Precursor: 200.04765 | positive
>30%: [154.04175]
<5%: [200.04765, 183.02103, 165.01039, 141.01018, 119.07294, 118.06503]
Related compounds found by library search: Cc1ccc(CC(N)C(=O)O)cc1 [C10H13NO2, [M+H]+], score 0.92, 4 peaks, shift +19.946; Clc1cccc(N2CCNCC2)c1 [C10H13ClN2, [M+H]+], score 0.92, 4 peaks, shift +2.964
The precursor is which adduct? [M+H]+
Enter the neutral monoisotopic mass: 199.0400
Formulas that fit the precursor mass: C9H10ClNO2 (+1.8 ppm), C5H11FNO4P (-3.0 ppm), C6H11ClFNO3 (-3.9 ppm); 4 CHNOPSFCl formulas within 5 ppm
Neutral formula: C9H10ClNO2
Fragment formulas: 165.01039 C9H6ClO+, 154.04175 C8H9ClN+
What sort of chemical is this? Carboxylic acids and derivatives / Amino acids, peptides, and analogues
Name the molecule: Fenclonine
Output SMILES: NC(Cc1ccc(Cl)cc1)C(=O)O
Instrument: Orbitrap ID-X
Which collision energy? 20% (normalized)
